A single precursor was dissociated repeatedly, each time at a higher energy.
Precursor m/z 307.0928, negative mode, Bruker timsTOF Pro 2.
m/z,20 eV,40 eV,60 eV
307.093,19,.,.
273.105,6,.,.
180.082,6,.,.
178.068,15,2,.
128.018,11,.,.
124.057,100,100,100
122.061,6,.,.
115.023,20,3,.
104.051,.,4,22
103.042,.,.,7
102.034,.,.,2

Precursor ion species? [M-H]-
Fragment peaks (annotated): 178.068 C10H9FNO-, 128.018 C5H6NOS-, 124.057 C7H7FN-, 104.051 C7H6N-
What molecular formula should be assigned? C15H17FN2O2S
Candidate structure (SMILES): Cc1cc(CSC(C)C(=O)Nc2ccc(C)c(F)c2)on1
Structure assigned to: N-(3-fluoro-4-methylphenyl)-2-{[(3-methyl-1,2-oxazol-5-yl)methyl]sulfanyl}propanamide
